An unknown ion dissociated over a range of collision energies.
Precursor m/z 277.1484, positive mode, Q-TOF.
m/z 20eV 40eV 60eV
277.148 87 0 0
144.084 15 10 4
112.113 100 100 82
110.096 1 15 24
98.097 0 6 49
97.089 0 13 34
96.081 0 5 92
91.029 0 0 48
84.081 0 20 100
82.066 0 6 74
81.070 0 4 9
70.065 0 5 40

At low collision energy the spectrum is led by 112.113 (C7H14N+); at high energy, 84.081 (C5H10N+) takes over.
Adduct	[M+H]+
Formula	C14H20N4S
Smiles	C1CC(CSc2nc(C)nc(C)c2C#N)CN(C)C1
